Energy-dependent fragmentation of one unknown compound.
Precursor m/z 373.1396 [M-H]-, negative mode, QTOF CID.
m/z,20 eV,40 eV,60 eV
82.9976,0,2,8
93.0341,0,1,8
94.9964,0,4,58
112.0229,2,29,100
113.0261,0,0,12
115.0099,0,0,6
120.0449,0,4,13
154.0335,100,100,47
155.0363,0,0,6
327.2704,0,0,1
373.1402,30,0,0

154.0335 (C7H8NOS-) rules the low-energy spectrum, and 112.0229 (C5H6NS-) rules the high-energy one.
Identify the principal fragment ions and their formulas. 154.0335 C7H8NOS-; 112.0229 C5H6NS-; 94.9964 C5H3S-
Which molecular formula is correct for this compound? C20H23FN2O2S
What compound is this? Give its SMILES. CC(=O)NCc1ccc(C(=O)NCC2(c3ccc(F)cc3)CCCC2)s1
Compound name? 5-(acetamidomethyl)-N-{[1-(4-fluorophenyl)cyclopentyl]methyl}thiophene-2-carboxamide
